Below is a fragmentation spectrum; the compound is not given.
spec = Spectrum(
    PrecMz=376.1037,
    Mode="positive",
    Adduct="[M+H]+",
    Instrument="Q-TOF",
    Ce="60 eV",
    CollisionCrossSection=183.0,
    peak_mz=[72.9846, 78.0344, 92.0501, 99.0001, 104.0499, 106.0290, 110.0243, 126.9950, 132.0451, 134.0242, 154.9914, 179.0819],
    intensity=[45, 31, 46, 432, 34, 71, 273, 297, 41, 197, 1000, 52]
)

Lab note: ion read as [M+H]+, so M = 376.1037 - 1.0073 = 375.0964 Da.
128 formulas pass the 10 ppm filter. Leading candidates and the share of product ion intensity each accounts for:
C11H17N7O6S +0.9 ppm, 100%
C14H14ClN9O2 +1.4 ppm, 100%
C18H18ClN3O4 -5.8 ppm, 100%
Tie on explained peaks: C18H18ClN3O4 vs C11H17N7O6S. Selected C18H18ClN3O4 at -5.8 ppm, RDBE 11.
My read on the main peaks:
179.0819 C9H11N2O2+, loss of C9H8ClNO2
154.9914 C7H4ClO2+, loss of C11H15N3O2
134.0242 C7H4NO2+, loss of C11H15ClN2O2
132.0451 C8H6NO+, loss of C10H13ClN2O3
126.9950 C6H4ClO+, loss of C12H15N3O3
110.0243 C5H4NO2+, loss of C13H15ClN2O2
106.0290 C6H4NO+, loss of C12H15ClN2O3
99.0001 C5H4Cl+, loss of C13H15N3O4
92.0501 C6H6N+, loss of C12H13ClN2O4
Give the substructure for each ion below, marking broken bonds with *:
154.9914 *C(=O)c1ccc(O)c(Cl)c1
126.9950 *c1ccc(O)c(Cl)c1
106.0290 *C(=O)N1CC2CC1C2*
Verdict: CN(C)C(=O)c1ncoc1C1C2CC1N(C(=O)c1ccc(O)c(Cl)c1)C2 (formula C18H18ClN3O4).
